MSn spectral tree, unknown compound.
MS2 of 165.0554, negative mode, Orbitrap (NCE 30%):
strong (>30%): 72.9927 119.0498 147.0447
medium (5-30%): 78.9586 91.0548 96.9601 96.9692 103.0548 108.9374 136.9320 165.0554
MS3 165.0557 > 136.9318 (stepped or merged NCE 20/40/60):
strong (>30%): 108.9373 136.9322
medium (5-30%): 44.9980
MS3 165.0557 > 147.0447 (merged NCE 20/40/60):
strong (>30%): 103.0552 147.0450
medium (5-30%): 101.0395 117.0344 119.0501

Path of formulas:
C9H9O3- -(H2O)-> C9H7O2-
ADDUCT	[M-H]-
FORMULA	C9H10O3
CLASS	Phenylpropanoids and polyketides / Phenylpropanoic acids
NAME	DL-3-Phenyllactic acid
SMILES	c1ccccc1CC(O)C(=O)O
REPORTED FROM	Grosmannia huntii, Grosmannia crassivaginata
